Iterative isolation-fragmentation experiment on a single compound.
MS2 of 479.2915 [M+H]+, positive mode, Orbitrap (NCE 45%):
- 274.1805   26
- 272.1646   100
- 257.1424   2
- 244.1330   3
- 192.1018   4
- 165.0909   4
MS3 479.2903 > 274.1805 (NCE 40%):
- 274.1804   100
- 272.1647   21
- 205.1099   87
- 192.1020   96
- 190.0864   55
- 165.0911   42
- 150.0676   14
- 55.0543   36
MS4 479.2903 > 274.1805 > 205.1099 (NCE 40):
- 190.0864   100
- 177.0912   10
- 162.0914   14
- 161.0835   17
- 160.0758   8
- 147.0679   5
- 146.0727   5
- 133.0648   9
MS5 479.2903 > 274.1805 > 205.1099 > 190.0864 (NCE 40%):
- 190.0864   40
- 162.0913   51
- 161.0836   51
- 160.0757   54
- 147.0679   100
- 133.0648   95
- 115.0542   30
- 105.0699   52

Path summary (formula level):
C29H39N2O4+ -(C12H15NO2)-> C17H24NO2+ -(C5H9)-> C12H15NO2+ -(CH3)-> C11H12NO2+
FORMULA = C29H38N2O4
CLASS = Alkaloids and derivatives / Emetine alkaloids
SMILES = CCC1CN2CCc3cc(OC)c(OC)cc3C2CC1CC1=NCCc2cc(OC)c(OC)cc21
